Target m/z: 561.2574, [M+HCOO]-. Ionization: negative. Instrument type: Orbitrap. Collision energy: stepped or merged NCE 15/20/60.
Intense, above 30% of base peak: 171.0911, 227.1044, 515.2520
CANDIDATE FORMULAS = C29H35F3N2O3 (-1.5 ppm), C24H47ClFO4PS (-2.6 ppm), C23H41Cl2F3N4O (-3.4 ppm); 120 CHNOPSFCl formulas within 5 ppm
FORMULA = C29H35F3N2O3
CLASS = Benzene and substituted derivatives / Trifluoromethylbenzenes
NAME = Siponimod
SMILES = O(Cc1ccc(C2CCCCC2)c(C(F)(F)F)c1)N=C(C)c1ccc(CN2CC(C(=O)O)C2)c(CC)c1
